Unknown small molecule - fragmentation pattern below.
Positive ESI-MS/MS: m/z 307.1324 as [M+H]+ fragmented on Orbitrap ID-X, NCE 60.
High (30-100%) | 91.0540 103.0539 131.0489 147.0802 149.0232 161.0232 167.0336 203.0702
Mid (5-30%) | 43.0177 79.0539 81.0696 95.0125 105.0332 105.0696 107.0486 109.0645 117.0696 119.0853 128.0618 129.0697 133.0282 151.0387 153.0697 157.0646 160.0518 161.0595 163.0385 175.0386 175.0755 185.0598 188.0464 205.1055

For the [M+H]+ case the neutral comes to 307.1324 - 1.0073 = 306.1251 Da.
Within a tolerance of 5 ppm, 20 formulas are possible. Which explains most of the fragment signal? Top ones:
C20H18O3 -1.5 ppm, 95%
C11H20FN4O3P -1.9 ppm, 73%
C15H21F3OS -4.6 ppm, 77%
The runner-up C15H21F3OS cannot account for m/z 161.0595, which C20H18O3 explains as C10H9O2+.
Fragment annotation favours C20H18O3, with a -1.5 ppm error and RDBE of 12.
How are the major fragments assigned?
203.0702 C12H11O3+, loss of C8H8
161.0595 C10H9O2+, loss of C10H10O
161.0232 C9H5O3+, loss of C11H14
160.0518 C10H8O2+, loss of C10H11O
147.0802 C10H11O+, loss of C10H8O2
131.0489 C9H7O+, loss of C11H12O2
129.0697 C10H9+, loss of C10H10O3
103.0539 C8H7+, loss of C12H12O3
91.0540 C7H7+, loss of C13H12O3; benzyl/tropylium
Biosynthetic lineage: Shikimates and Phenylpropanoids; Flavonoids
Predominant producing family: Fabaceae
Conclusion: lonchocarpin, C20H18O3, CC1(C)C=Cc2c(ccc(C(=O)C=Cc3ccccc3)c2O)O1.
